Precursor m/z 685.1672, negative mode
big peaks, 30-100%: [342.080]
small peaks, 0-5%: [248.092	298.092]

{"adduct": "[2M-H]-", "formula": "C15H15F2NO6", "rdbe": "8", "instrument": "Bruker timsTOF Pro 2", "collision_energy": "20 eV", "ccs": "227.2"}
